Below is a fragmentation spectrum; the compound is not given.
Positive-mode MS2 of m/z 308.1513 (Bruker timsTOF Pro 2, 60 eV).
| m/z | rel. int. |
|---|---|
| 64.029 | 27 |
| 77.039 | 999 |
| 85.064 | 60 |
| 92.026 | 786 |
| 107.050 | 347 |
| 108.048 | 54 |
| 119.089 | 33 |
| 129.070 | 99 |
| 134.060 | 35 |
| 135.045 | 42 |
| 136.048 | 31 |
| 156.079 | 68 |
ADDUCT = [M+H]+
FORMULA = C16H21NO5
SMILES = COc1cccc(C(=O)N(CCC(=O)O)C2CCOCC2)c1
